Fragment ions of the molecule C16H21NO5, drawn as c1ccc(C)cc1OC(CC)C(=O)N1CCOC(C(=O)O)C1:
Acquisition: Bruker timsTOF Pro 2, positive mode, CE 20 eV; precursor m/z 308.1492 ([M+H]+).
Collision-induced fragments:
peakList = [
    (86.061, 7, "C4H8NO+"),
    (121.065, 10, "C8H9O+"),
    (130.051, 14, "C5H8NO3+"),
    (132.066, 21, "C5H10NO3+"),
    (149.097, 100, "C10H13O+"),
    (154.087, 6, "C8H12NO2+"),
    (158.045, 5, "C6H8NO4+"),
    (200.092, 12, "C9H14NO4+"),
    (262.145, 3, "C15H20NO3+"),
    (308.150, 20, "C16H22NO5+")
]
CCS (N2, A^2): 171.0
